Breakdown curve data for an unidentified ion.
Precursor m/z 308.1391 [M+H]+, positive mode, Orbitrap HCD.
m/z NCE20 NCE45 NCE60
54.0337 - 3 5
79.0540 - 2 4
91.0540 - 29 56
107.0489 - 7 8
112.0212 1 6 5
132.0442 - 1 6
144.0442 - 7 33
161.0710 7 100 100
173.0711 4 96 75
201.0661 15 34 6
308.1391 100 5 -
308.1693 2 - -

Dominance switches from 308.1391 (C18H18N3O2+) to 161.0710 (C9H9N2O+) across the collision energy range.
FRAGMENTS	201.0661 C11H9N2O2+, 173.0711 C10H9N2O+, 161.0710 C9H9N2O+, 144.0442 C9H6NO+, 91.0540 C7H7+
FORMULA	C18H17N3O2
SMILES	c1ccccc1CNC(=O)COc1nc(C)nc2ccccc12
